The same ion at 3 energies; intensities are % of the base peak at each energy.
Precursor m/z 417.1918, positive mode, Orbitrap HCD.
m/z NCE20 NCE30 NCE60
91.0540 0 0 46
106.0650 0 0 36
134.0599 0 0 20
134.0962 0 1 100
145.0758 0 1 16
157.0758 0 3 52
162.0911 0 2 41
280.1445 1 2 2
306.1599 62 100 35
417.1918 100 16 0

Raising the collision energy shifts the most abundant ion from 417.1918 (C24H25N4O3+) to 134.0962 (C9H12N+).
What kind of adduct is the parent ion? [M+H]+. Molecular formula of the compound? C24H24N4O3. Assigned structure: CCN(C(=O)Cn1c(C(C)NC(=O)c2ccco2)nc2ccccc21)c1ccccc1.
